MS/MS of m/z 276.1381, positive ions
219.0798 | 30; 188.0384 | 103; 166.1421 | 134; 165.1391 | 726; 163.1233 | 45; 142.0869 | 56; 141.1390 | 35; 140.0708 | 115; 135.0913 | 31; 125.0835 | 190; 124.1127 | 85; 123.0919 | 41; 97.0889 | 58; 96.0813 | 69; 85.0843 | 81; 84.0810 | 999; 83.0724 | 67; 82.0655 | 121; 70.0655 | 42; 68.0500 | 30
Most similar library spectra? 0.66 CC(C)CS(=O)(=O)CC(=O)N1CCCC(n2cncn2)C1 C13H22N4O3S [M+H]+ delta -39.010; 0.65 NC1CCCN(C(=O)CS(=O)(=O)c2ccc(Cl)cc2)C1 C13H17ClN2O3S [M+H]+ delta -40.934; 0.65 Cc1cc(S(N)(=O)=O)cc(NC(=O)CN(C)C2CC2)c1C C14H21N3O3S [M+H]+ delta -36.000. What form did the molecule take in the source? [M+H]+. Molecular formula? C11H21N3O3S. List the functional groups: amide, secondary amine, sulfonamide, pyrrolidine. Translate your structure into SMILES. CNS(=O)(=O)CC(=O)N(CC1CCCN1)C1CC1. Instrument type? Bruker timsTOF Pro 2. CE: 40 eV. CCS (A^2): 157.6.
